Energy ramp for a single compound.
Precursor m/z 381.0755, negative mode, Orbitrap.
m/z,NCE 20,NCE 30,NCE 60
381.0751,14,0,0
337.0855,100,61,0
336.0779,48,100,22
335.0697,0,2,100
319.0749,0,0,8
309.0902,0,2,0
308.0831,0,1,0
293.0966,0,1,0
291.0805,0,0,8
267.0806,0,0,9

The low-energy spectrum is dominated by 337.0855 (C23H13O3-), the high-energy spectrum by 335.0697 (C23H11O3-).
Which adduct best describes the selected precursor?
[M-H]-
Which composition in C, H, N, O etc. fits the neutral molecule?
C24H14O5
Which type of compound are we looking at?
Benzopyrans / 1-benzopyrans
Give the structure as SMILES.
O=C1OC2(c3ccc(O)cc3Oc3cc(O)ccc32)c2cccc3cccc1c23
Putative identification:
Resorcinolnaphthalein
